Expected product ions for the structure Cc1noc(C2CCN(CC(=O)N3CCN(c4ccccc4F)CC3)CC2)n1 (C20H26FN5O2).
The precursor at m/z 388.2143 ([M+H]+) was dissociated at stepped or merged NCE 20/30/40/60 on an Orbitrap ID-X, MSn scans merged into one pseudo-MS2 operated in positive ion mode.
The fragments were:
+++ > 30 %: 69.0446 [C3H5N2+]; 180.1132 [C9H14N3O+] | ++ 5–30 %: 42.0339 [C2H4N+]; 53.0386 [C4H5+]; 83.0240 [C3H3N2O+]; 83.0603 [C4H7N2+]; 96.0807 [C6H10N+]; 137.0709 [C7H9N2O+]; 388.2145 [C20H27FN5O2+] | + ≤ 5 %: 67.0542 [C5H7+]; 68.0494 [C4H6N+]; 81.0334 [C5H5O+]
